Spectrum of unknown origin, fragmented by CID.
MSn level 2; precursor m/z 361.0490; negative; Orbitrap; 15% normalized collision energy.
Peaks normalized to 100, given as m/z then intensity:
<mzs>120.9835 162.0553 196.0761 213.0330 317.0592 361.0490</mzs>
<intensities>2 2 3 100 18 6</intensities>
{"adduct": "[M-H]-", "precursor_ion": "C16H13N2O6S-", "neutral_losses": "CO2 (carbon dioxide) to 317.0592", "formula": "C16H14N2O6S", "class": "Anilides", "smiles": "CC(=O)NS(=O)(=O)c1ccc(NC(=O)c2ccccc2C(=O)O)cc1", "name": "Phthalylsulfacetamide"}
